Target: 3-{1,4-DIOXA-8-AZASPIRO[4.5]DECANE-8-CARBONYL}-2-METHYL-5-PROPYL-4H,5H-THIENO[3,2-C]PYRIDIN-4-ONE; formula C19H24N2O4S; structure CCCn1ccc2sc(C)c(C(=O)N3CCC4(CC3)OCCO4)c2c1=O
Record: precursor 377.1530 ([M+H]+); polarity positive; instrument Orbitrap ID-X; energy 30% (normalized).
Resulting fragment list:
83.049; 66
127.075; 8
234.059; 100
251.085; 74
252.069; 72
263.085; 56
377.153; 9
